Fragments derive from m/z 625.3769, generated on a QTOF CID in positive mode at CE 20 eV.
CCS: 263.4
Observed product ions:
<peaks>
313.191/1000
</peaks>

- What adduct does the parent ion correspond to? [2M+H]+
- Exact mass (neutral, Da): 312.1838
- Predicted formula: C19H24N2O2
- Rings/DBs: 9
